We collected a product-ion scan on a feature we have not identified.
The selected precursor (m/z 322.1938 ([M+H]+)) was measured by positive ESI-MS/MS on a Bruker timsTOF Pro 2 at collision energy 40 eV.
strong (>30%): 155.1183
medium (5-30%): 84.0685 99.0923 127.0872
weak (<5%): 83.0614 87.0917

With [M+H]+ as the ion type, we get M = 322.1938 - 1.0073 = 321.1865.
formula_candidates=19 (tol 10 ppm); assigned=C17H24FN3O2; error=+3.9 ppm; rdbe=7
Major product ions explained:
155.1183 C8H15N2O+, loss of C9H10FNO
127.0872 C6H11N2O+, loss of C11H14FNO
99.0923 C5H11N2+, loss of C12H14FNO2
84.0685 C4H8N2+, loss of C13H17FNO2
Matched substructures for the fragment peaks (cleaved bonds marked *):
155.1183 *C1(N2CCNCC2)CCOC1
84.0685 *N1CCNCC1
Spectrum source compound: N(C)(Cc1ccccc1F)C(=O)C1(N2CCNCC2)CCOC1, C17H24FN3O2.
